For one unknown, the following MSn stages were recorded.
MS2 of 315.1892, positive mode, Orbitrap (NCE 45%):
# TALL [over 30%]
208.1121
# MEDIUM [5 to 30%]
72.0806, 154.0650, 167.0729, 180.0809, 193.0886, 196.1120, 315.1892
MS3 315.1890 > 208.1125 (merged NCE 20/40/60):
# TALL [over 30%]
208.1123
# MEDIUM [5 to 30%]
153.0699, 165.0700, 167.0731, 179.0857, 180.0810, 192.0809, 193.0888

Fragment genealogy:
C19H27N2S+ -(C4H13NS)-> C15H14N+
1. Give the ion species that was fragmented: [M+H]+
2. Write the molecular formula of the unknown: C19H26N2S
3. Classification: Quinolines and derivatives / Indoloquinolines
4. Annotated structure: CCCN1CC(CSC)CC2c3cccc4[nH]cc(c34)CC21
5. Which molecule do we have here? pergolide
